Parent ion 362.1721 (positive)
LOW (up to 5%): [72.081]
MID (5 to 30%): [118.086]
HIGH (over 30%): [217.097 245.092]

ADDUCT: [M+H]+
NEUTRAL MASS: 361.1638
FORMULA: C18H23N3O5
FRAGMENTS: 245.092 C13H13N2O3+; 217.097 C12H13N2O2+; 118.086 C5H12NO2+; 72.081 C4H10N+
CLASS: Carboxylic acids and derivatives
SMILES: CC(C)C(NC(=O)C(C(C)C)n1c(=O)[nH]c2ccccc2c1=O)C(=O)O
INSTRUMENT: Orbitrap ID-X
COLLISION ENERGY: 20% (normalized)
